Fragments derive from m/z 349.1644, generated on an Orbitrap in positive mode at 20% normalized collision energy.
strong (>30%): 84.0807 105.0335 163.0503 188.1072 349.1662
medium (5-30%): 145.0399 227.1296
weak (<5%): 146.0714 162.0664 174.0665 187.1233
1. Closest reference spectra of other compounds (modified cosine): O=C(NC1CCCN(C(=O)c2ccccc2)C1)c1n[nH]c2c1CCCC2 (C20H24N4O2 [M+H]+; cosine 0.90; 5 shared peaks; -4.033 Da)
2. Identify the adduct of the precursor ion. [M+Na]+
3. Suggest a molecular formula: C18H22N4O2
4. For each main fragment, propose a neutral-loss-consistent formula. 227.1296 C13H15N4+; 145.0399 C8H5N2O+; 84.0807 C5H10N+
5. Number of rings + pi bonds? 10
